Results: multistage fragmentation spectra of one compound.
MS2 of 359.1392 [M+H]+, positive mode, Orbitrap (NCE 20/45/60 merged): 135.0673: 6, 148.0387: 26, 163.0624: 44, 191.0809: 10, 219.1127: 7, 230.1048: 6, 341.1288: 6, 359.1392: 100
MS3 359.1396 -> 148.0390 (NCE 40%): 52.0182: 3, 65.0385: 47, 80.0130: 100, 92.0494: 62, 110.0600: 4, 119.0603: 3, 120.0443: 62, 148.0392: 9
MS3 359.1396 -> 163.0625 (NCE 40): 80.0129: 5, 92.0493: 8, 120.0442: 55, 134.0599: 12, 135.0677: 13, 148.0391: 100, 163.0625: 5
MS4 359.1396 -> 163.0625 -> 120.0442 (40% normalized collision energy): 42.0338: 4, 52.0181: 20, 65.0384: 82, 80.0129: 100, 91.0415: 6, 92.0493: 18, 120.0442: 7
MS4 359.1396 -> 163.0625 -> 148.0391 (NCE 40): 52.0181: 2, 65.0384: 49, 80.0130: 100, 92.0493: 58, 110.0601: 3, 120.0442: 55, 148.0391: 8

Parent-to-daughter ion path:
C19H20FN2O4+ -(C11H14FNO2)-> C8H6NO2+
C19H20FN2O4+ -(C10H11FNO2)-> C9H9NO2+ -(C2H3O)-> C7H6NO+
C19H20FN2O4+ -(C10H11FNO2)-> C9H9NO2+ -(CH3)-> C8H6NO2+
{"formula": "C19H19FN2O4", "smiles": "COc1ccc(NC(=O)COc2ccccc2F)cc1N1CCCC1=O"}
